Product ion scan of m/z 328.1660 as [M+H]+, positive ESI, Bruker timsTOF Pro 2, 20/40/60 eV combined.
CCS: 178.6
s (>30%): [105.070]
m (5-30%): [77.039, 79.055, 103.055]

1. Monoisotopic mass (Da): 327.1583
2. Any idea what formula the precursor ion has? C18H22N3O3+
3. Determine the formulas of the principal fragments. 105.070 C8H9+; 79.055 C6H7+; 77.039 C6H5+
4. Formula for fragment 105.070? C8H9+
5. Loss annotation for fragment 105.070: C10H13N3O3
6. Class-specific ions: 77.039 = phenyl
7. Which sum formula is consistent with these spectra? C18H21N3O3
8. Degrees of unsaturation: 10
9. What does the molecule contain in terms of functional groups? amide, lactam, benzene ring
10. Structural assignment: Cc1ccc(CN2C(=O)CCC2C(=O)NCc2cc(C)on2)cc1
